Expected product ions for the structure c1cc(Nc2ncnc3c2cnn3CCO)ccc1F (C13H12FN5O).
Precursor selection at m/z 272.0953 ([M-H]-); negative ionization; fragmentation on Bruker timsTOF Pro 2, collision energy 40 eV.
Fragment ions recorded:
65.0145	50
91.0307	98
135.0367	401
159.0364	999
186.0469	83
188.0632	163
199.0425	56
213.0588	78	C11H6FN4-
215.0733	80
226.0536	655	C11H5FN5-
227.0738	173	C12H8FN4-
228.0690	333	C11H7FN5-
240.0691	286	C12H7FN5-
242.0855	239	C12H9FN5-
254.0852	480	C13H9FN5-
272.0957	132	C13H11FN5O-
